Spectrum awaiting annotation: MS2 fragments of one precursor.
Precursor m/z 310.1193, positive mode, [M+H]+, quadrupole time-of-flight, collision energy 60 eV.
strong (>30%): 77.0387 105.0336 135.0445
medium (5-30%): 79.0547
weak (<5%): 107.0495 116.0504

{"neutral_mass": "309.1113", "precursor_ion": "C17H16N3O3+", "formula": "C17H15N3O3", "groups": "nitrile, urea, benzene ring", "smiles": "N#Cc1cccc(CNC(=O)NCc2ccc3c(c2)OCO3)c1"}
